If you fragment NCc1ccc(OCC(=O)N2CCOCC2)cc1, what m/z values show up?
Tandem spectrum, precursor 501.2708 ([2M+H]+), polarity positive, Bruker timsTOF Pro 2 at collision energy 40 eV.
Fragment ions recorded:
m/z 86.060: 4
m/z 100.076: 21
m/z 128.071: 81
m/z 234.113: 100
